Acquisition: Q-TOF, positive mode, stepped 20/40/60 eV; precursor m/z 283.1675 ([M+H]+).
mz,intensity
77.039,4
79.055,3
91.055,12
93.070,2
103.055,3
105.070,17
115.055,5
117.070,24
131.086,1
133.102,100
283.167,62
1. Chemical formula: C15H18N6
2. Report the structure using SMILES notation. CC(C)c1cccc(Cn2cnc3c(N)nc(N)nc32)c1
